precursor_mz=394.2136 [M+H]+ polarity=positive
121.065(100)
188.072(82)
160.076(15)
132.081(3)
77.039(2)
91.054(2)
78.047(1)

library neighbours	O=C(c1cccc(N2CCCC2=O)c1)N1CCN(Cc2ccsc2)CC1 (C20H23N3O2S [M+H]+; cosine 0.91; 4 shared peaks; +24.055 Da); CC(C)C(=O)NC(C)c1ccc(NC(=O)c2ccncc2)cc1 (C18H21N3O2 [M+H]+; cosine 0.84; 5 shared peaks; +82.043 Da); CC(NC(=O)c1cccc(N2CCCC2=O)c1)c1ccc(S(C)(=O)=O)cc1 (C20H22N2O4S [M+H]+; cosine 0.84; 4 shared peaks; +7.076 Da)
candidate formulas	C15H31F4N3O2S (-2.5 ppm), C23H27N3O3 (+2.8 ppm), C14H32N7O2PS (-3.2 ppm), C18H27F4N3O2 (+6.1 ppm), C17H32ClN3O5 (+8.3 ppm); 60 CHNOPSFCl formulas within 10 ppm
formula	C23H27N3O3
precursor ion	C23H28N3O3+
diagnostic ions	121.065 = methoxybenzyl
rdbe	12
name	1-(2-{4-[(4-methoxyphenyl)methyl]piperazine-1-carbonyl}phenyl)pyrrolidin-2-one
smiles	COc1ccc(CN2CCN(C(=O)c3ccccc3N3CCCC3=O)CC2)cc1
instrument	Bruker timsTOF Pro 2
collision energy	40 eV
ccs	190.6
